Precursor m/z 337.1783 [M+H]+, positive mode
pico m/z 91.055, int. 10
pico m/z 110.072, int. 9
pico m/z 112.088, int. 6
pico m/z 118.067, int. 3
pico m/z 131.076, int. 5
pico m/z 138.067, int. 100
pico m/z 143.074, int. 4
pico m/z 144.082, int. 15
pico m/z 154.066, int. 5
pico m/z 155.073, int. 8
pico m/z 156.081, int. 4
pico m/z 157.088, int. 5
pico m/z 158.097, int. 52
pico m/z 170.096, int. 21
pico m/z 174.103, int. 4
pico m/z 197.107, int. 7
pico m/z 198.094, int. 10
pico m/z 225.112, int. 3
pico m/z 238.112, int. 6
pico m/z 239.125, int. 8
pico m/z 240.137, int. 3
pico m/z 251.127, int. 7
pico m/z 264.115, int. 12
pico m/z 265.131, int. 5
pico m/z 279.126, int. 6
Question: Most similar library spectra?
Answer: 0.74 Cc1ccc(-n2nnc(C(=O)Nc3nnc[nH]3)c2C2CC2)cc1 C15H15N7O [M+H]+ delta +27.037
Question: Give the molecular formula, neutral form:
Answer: C18H20N6O
Question: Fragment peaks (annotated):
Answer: 138.067 C6H8N3O+, 112.088 C5H10N3+, 110.072 C5H8N3+, 91.055 C7H7+
Question: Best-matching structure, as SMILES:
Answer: Cc1ccc(-n2nnc(C(=O)Nc3cc(C)nn3C)c2C2CC2)cc1
Question: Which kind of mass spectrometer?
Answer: Bruker timsTOF Pro 2
Question: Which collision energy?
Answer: 40 eV
Question: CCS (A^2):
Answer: 190.1
